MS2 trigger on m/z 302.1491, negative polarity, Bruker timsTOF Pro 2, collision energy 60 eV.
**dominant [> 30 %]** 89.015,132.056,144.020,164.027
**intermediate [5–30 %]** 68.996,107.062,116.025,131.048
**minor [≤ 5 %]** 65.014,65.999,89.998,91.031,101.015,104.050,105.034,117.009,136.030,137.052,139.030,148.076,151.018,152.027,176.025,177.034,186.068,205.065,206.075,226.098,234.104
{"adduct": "[M-H]-", "formula": "C14H20F3N3O", "fragments": "132.056 C7H6N3-; 116.025 C6H2N3-; 107.062 C6H7N2-; 89.015 C5HN2-; 68.996 CF3-", "smiles": "CC(C)(C)CC(NC(=O)c1cc(C2CC2)[nH]n1)C(F)(F)F"}
